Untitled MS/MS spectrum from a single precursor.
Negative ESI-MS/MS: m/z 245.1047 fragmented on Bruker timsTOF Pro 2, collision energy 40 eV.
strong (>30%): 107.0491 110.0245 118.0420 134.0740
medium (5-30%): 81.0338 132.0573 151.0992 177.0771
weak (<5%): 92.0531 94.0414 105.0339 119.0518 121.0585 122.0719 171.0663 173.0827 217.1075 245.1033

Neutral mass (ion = [M-H]-): 245.1047 + 1.0073 = 246.1120 Da.
Considering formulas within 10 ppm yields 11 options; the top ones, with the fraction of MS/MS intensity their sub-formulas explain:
C12H14N4O2 +1.2 ppm, 98%
C9H15FN4O3 -3.4 ppm, 92%
C10H19N2O3P -5.5 ppm, 92%
C11H19ClN2O2 -6.2 ppm, 91%
Anyone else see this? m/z 217.1075 fits C11H13N4O- from C12H14N4O2 but nothing from C9H15FN4O3.
Given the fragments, C12H14N4O2 is the most plausible formula (+1.2 ppm; RDBE 8).
Sub-formulas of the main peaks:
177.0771 C8H9N4O-, loss of C4H4O
151.0992 C7H11N4-, loss of C5H2O2
134.0740 C7H8N3-, loss of C5H5NO2
132.0573 C7H6N3-, loss of C5H7NO2
118.0420 C6H4N3-, loss of C6H9NO2
110.0245 C5H4NO2-, loss of C7H9N3
81.0338 C5H5O-, loss of C7H8N4O
Here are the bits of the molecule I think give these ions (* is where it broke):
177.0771 *C(=O)N1CCCCC1c1nc[nH]n1
151.0992 *N1CCCCC1c1nc[nH]n1
134.0740 *CCCCC(*)c1nc[nH]n1
110.0245 *N(*)C(=O)c1ccoc1
Here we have 1-(furan-3-carbonyl)-2-(1H-1,2,4-triazol-3-yl)piperidine, C12H14N4O2, whose SMILES is O=C(c1ccoc1)N1CCCCC1c1nc[nH]n1.
